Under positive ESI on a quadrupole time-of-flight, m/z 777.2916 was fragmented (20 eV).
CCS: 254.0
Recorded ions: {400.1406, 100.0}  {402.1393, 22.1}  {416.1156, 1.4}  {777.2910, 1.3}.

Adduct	[2M+Na]+
Neutral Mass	377.1506
Formula	C19H24ClN3O3
